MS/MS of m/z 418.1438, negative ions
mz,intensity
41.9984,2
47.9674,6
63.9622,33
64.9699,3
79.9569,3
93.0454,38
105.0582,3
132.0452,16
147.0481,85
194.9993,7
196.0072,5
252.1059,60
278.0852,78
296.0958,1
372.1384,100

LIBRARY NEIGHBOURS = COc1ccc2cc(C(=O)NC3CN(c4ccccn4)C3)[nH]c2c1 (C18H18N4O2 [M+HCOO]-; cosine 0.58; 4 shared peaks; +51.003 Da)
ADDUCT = [M+HCOO]-
FORMULA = C19H23N3O3S
FRAGMENTS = 372.1384 C19H22N3O3S-; 278.0852 C14H16NO3S-; 252.1059 C13H18NO2S-; 194.9993 C8H5NO3S-; 147.0481 C6H11O2S-; 132.0452 C8H6NO-; 93.0454 C5H5N2-; 63.9622 O2S-
GROUPS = sulfone; urea; benzene ring; pyridine
SMILES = c1ccc(NC(=O)Nc2cccnc2)cc1CS(=O)(=O)C1CCCCC1
INSTRUMENT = Orbitrap ID-X, MSn scans merged into one pseudo-MS2
COLLISION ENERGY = stepped or merged NCE 15/20/40/60
